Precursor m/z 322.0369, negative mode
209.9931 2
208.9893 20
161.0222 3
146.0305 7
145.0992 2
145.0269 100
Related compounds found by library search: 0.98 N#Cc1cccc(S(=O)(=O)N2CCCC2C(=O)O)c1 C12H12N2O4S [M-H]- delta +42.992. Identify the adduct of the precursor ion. [M-H]-. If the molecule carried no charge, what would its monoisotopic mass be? 323.0439. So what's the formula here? C12H12F3NO4S. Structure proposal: O=C(O)C1CCCN1S(=O)(=O)c1cccc(C(F)(F)F)c1. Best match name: 1-[3-(trifluoromethyl)benzenesulfonyl]pyrrolidine-2-carboxylic acid. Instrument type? Bruker timsTOF Pro 2. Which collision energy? 40 eV. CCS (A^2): 164.7.
